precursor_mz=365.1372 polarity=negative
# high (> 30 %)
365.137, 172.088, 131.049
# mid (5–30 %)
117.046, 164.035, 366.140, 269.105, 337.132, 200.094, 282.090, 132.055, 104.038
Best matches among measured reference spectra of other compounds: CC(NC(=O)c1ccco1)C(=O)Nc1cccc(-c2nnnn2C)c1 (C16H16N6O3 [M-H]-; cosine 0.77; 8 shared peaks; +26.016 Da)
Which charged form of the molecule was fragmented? [M-H]-
Predicted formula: C18H18N6O3
Annotated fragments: 200.094 C10H10N5-, 164.035 C8H6NO3-, 131.049 C9H7O-
Resolved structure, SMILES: CC(NC(=O)c1ccco1)C(=O)Nc1cccc(-c2nnnn2C2CC2)c1
Instrument: Bruker timsTOF Pro 2
Which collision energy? stepped 20/40/60 eV
Collision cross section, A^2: 191.0
